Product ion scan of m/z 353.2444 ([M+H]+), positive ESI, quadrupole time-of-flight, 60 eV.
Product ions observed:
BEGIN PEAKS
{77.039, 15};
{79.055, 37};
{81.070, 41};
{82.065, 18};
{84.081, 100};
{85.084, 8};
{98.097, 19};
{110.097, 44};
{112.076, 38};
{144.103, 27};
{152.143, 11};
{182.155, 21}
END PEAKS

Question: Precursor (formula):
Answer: C19H33N2O4+
Question: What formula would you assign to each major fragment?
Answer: 182.155 C11H20NO+, 144.103 C7H14NO2+, 112.076 C6H10NO+, 110.097 C7H12N+, 98.097 C6H12N+, 84.081 C5H10N+, 81.070 C6H9+, 79.055 C6H7+
Question: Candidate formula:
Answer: C19H32N2O4
Question: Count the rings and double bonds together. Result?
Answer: 5
Question: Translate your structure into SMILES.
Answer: COC(=O)C1CCN(C(=O)CN2CC(C)(C)OC3(CCCC3)C2)CC1
Question: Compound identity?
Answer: methyl 1-(2-{7,7-dimethyl-6-oxa-9-azaspiro[4.5]decan-9-yl}acetyl)piperidine-4-carboxylate
